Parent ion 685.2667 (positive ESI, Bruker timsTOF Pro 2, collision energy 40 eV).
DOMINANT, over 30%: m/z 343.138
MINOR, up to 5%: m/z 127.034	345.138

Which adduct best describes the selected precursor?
[2M+H]+
What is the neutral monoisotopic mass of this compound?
342.1292
What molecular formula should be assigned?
C18H16F2N4O
What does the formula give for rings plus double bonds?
12
Structural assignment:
c1(F)cccc(F)c1CC(C)NC(=O)c1cccc(-n2cncn2)c1
Best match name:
N-[1-(2,6-difluorophenyl)propan-2-yl]-3-(1H-1,2,4-triazol-1-yl)benzamide
